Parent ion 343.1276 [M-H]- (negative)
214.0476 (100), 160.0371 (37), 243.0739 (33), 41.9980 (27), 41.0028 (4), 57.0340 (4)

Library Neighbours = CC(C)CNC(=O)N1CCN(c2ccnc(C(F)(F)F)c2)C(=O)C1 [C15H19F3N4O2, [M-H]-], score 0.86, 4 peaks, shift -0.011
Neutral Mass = 344.1348
Candidate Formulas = C16H19F3N2O3 (+0.3 ppm), C15H30Cl2O2S (+1.5 ppm), C10H20F3N6O2P (+3.3 ppm), C12H26FN2O4PS (+4.0 ppm); 39 CHNOPSFCl formulas within 5 ppm
Formula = C16H19F3N2O3
Groups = amide; carbamate; benzene ring; trifluoromethyl
Smiles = CC(C)(C)OC(=O)N1CC(C(=O)Nc2cccc(C(F)(F)F)c2)C1
Instrument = Orbitrap ID-X
Collision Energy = NCE 60%
